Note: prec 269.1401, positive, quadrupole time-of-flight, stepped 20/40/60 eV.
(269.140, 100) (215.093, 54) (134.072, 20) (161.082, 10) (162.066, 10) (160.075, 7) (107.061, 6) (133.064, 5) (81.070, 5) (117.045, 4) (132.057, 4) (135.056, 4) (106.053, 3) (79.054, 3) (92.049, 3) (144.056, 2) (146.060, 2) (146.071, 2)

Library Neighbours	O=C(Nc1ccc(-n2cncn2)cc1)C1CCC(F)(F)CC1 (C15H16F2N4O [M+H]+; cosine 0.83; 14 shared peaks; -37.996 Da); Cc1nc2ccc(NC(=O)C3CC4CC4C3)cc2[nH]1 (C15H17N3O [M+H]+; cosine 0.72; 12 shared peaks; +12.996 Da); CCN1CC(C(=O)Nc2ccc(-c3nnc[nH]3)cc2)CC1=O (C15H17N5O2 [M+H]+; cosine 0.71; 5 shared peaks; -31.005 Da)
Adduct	[M+H]+
Neutral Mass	268.1324
Formula	C15H16N4O
Name	N-[4-(1H-1,2,4-triazol-1-yl)phenyl]cyclohex-3-ene-1-carboxamide
Smiles	c1(-n2cncn2)ccc(NC(=O)C2CC=CCC2)cc1
